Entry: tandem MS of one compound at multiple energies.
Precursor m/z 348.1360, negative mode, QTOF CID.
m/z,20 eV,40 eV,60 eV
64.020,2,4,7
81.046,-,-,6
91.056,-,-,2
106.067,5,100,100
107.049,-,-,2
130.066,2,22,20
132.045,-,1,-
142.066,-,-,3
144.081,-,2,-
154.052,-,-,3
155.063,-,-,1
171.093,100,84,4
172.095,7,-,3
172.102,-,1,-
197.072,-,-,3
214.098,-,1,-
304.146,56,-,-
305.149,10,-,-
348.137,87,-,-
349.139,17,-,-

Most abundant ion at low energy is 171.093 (C11H11N2-); at high energy it is 106.067 (C7H8N-).
ADDUCT	[M-H]-
FRAGMENTS	304.146 C19H18N3O-; 171.093 C11H11N2-; 106.067 C7H8N-
FORMULA	C20H19N3O3
SMILES	Cc1cccc(-n2ncc(C(=O)Nc3cccc(C(=O)O)c3C)c2C)c1
NAME	2-methyl-3-[5-methyl-1-(3-methylphenyl)-1H-pyrazole-4-amido]benzoic acid
